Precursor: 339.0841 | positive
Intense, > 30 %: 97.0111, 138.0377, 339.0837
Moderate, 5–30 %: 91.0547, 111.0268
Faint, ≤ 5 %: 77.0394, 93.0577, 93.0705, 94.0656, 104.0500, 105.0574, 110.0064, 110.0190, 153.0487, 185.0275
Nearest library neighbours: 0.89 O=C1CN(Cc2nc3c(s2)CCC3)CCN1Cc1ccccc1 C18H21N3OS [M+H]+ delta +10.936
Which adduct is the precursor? [M+H]+
Enter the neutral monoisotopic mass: 338.0759
Assigned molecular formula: C15H18N2O3S2
Which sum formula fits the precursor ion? C15H19N2O3S2+
Which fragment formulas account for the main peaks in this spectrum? 138.0377 C7H8NS+; 111.0268 C6H7S+; 110.0190 C6H6S+; 91.0547 C7H7+; 77.0394 C6H5+
Q: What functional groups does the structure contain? methoxy; sulfonamide; benzene ring; thiazole
Putative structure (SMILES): COc1ccc(C)cc1S(=O)(=O)NCc1nc(C2CC2)cs1
Instrument: Bruker timsTOF Pro 2
Energy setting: 20/40/60 eV combined
CCS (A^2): 177.7
